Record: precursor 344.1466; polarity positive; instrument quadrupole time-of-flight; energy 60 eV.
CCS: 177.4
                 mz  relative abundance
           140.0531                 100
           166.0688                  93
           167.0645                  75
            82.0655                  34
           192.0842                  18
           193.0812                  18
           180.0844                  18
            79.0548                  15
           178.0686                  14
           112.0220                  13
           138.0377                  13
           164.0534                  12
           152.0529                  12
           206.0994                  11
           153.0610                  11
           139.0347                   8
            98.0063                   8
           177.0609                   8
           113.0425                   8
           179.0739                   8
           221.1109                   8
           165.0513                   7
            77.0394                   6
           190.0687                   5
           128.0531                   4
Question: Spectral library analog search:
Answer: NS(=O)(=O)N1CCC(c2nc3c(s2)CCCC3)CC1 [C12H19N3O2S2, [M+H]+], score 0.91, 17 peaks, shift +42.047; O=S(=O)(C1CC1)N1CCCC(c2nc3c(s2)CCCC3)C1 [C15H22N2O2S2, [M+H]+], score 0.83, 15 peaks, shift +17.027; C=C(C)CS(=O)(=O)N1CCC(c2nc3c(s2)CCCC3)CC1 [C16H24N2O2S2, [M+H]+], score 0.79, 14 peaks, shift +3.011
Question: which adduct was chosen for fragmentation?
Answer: [M+H]+
Question: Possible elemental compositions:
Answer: C12H26NO8P (-0.8 ppm), C15H25N3O2S2 (+1.5 ppm), C10H26ClN7S2 (+4.0 ppm), C13H24F3N3S2 (+8.6 ppm), C12H21N7O3S (-9.7 ppm); 55 CHNOPSFCl formulas within 10 ppm
Question: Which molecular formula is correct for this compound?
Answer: C15H25N3O2S2
Question: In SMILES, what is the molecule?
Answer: CC(C)NS(=O)(=O)N1CCC(c2nc3c(s2)CCCC3)CC1
Question: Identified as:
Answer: N-(propan-2-yl)-4-(4,5,6,7-tetrahydro-1,3-benzothiazol-2-yl)piperidine-1-sulfonamide
